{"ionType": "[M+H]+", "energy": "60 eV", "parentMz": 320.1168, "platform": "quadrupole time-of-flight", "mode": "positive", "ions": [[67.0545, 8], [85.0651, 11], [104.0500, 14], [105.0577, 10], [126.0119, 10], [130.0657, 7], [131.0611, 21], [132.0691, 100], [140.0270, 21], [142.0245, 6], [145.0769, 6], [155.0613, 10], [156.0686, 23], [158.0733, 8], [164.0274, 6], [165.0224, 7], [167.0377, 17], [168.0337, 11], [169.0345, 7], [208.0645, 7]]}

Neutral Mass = 319.1088
Precursor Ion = C16H19ClN3O2+
Fragments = 156.0686 C10H8N2+, 85.0651 C5H9O+, 67.0545 C5H7+
Formula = C16H18ClN3O2
Groups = amide, benzene ring, pyrazole, aryl chloride
Smiles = Cc1cc(NC(=O)C2CCCCO2)n(-c2ccc(Cl)cc2)n1
